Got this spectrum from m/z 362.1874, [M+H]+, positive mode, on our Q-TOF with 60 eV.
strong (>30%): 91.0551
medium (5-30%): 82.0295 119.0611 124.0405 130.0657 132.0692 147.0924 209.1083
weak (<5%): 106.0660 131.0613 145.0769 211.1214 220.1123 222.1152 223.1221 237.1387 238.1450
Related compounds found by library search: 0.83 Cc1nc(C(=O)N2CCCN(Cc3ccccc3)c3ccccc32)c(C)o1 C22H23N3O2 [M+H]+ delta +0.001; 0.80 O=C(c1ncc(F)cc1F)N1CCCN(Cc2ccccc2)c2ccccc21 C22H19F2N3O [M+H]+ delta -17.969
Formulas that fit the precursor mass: C16H29Cl2N5 (+0.3 ppm), C22H23N3O2 (+3.0 ppm), C15H30ClF2NO4 (-8.4 ppm); 56 CHNOPSFCl formulas within 10 ppm
Which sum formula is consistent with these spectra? C22H23N3O2
List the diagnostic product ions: 91.0551 = benzyl/tropylium
Connectivity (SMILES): c12ccccc1N(C(=O)c1c(C)noc1C)CCCN2Cc1ccccc1
